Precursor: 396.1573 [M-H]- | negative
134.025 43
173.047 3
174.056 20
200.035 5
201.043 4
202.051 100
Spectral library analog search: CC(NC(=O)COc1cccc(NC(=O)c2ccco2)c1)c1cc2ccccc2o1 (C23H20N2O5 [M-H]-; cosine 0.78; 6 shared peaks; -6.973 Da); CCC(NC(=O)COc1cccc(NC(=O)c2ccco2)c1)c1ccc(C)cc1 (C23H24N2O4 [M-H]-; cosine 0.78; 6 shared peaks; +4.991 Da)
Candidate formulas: C22H27N3S2 (-0.2 ppm), C21H23N3O5 (+2.0 ppm), C16H23F4N3O4 (+5.3 ppm), C22H24FN3OS (+5.5 ppm), C19H23N7OS (-9.8 ppm); 110 CHNOPSFCl formulas within 10 ppm
Write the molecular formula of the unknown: C21H23N3O5
Major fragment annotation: 202.051 C11H8NO3-; 201.043 C11H7NO3-; 200.035 C11H6NO3-; 174.056 C10H8NO2-; 134.025 C7H4NO2-
SMILES: O=C(Nc1cccc(OCC(=O)N2CCCC2C(=O)NC2CC2)c1)c1ccco1
Which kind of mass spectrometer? Bruker timsTOF Pro 2
Collision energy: 40 eV
Collision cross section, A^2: 191.9
